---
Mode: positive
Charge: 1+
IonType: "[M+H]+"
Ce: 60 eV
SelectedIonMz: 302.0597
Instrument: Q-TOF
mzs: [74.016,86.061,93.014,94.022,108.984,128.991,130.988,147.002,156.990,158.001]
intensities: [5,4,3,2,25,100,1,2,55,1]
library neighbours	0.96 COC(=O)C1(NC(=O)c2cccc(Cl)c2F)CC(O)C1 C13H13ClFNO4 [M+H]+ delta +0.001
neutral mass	301.0517
formula	C13H13ClFNO4
fragments	128.991 C6H3ClF+; 108.984 C6H2Cl+; 86.061 C4H8NO+
smiles	O=C(O)CC1COCCN1C(=O)c1ccc(F)c(Cl)c1
